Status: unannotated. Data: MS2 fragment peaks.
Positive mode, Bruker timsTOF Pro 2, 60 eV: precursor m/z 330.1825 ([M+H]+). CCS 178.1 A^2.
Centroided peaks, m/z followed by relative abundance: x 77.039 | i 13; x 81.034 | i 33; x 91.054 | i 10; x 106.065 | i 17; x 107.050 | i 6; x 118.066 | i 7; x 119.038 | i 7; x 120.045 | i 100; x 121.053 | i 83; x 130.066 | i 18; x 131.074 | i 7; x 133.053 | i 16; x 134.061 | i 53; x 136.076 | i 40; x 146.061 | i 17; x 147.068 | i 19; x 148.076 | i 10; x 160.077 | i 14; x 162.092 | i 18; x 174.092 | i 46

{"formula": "C18H23N3O3", "smiles": "COc1ccccc1N1CCC(NC(=O)NCc2ccco2)CC1"}
